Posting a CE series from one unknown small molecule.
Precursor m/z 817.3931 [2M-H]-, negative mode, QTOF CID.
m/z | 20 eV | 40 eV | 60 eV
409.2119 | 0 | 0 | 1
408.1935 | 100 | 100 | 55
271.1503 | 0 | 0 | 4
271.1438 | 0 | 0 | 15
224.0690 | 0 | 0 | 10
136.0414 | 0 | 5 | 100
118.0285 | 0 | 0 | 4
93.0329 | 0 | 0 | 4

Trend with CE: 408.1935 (C23H26N3O4-) dominant early, 136.0414 (C7H6NO2-) dominant late.
Question: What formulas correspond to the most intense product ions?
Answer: 408.1935 C23H26N3O4-; 271.1438 C16H19N2O2-; 136.0414 C7H6NO2-
Question: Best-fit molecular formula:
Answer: C23H27N3O4
Question: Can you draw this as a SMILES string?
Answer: NC(=O)CC1CCCN(C(=O)CC(NC(=O)c2ccc(O)cc2)c2ccccc2)C1
